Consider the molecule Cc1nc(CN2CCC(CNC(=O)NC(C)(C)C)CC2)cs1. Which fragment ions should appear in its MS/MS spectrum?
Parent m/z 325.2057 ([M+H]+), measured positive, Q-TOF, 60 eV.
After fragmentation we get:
153.1032 2 C8H13N2O+
112.0220 100 C5H6NS+
110.0966 6 C7H12N+
98.0968 4 C6H12N+
96.0805 6 C6H10N+
70.9951 72
